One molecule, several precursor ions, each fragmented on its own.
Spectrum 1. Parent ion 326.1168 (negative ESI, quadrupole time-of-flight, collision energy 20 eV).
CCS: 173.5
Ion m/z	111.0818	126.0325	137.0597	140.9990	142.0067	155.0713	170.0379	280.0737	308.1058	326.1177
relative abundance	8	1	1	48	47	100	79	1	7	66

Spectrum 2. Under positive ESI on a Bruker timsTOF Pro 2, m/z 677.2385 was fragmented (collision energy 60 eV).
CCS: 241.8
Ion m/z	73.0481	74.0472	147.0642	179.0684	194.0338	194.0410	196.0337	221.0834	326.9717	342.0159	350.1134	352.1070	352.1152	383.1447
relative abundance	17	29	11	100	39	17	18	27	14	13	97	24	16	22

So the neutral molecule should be 327.1241 from 326.1168 as [M-H]-, 327.1246 from 677.2385 as [2M+Na]+.
{"formula": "C16H22ClNO4", "fragments": "from the [2M+Na]+ precursor, 194.0338 C8H10ClNNaO+, 179.0684 C8H12NaO3+", "smiles": "CCOc1c(Cl)cccc1NC(=O)CC(CC)(CC)C(=O)O"}
